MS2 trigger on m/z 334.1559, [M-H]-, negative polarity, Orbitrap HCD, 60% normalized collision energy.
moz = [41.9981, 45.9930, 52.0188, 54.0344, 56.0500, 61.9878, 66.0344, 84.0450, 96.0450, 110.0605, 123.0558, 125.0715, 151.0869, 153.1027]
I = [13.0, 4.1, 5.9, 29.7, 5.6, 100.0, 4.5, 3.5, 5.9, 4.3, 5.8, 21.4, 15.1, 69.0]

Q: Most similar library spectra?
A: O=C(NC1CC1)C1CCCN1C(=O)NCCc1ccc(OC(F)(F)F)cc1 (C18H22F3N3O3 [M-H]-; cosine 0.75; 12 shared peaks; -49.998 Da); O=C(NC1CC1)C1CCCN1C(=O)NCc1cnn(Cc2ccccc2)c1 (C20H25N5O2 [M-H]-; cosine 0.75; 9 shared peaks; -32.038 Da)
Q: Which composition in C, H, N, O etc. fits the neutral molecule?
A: C17H22FN3O3
Q: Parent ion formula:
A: C17H21FN3O3-
Q: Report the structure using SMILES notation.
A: COc1ccc(CNC(=O)N2CCCC2C(=O)NC2CC2)cc1F
